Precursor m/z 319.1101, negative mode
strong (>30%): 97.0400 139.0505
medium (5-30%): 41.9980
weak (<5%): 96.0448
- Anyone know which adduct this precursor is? [M-H]-
- Possible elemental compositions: C16H17FN2O4 (+0.4 ppm), C17H13FN6 (-3.7 ppm), C13H24ClF3OS (-4.6 ppm); 30 CHNOPSFCl formulas within 5 ppm
- What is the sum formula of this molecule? C16H17FN2O4
- Which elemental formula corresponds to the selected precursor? C16H16FN2O4-
- Major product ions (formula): 97.0400 C4H5N2O-, 41.9980 CNO-
- What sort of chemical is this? Benzenoids > Benzene and substituted derivatives > Halobenzenes
- Can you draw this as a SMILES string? COC(=O)C1C(c2cccc(F)c2)c2c([nH][nH]c2=O)CC1(C)O
- Instrument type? Orbitrap ID-X
- Collision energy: 60% (normalized)
